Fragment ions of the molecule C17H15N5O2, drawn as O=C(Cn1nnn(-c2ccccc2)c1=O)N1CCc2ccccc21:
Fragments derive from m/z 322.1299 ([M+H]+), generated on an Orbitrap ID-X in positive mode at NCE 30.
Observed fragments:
strong (>30%): 203.0815 147.0550 146.0598 [C9H8NO+]
medium (5-30%): 120.0804 [C8H10N+] 119.0726 [C8H9N+] 120.0440 [C7H6NO+]
weak (<5%): 175.0865 132.0805 [C9H10N+] 118.0648 [C8H8N+] 147.0915 160.0754 [C10H10NO+] 119.0363
